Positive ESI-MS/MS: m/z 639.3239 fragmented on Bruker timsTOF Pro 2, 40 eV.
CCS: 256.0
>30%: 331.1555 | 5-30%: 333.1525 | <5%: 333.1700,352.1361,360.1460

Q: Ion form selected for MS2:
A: [2M+Na]+
Q: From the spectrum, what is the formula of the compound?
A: C15H24N4OS
